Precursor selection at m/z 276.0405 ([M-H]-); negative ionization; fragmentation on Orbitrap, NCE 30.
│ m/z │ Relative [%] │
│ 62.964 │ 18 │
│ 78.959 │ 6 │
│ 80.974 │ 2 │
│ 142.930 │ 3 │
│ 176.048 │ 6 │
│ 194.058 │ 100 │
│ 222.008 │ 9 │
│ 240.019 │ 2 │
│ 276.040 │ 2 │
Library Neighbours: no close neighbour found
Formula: C6H17NO7P2
Class: Organic acids and derivatives > Organic phosphonic acids and derivatives > Bisphosphonates
Groups: alcohol, primary amine
Smiles: NCCCCCC(O)(P(=O)(O)O)P(=O)(O)O
Name: Neridronic acid
